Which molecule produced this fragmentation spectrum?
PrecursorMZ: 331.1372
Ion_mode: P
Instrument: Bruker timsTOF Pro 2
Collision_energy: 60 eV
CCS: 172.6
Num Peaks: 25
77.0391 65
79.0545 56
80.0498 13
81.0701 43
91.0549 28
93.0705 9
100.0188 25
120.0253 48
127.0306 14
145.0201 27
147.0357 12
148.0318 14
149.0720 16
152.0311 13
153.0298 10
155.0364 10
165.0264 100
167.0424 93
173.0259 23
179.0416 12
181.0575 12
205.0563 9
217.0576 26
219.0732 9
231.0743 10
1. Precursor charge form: [M+H]+
2. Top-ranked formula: C17H16F2N4O
3. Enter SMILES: Cc1nnc(C2CC23CCN(c2c(F)cc(C#N)cc2F)CC3)o1
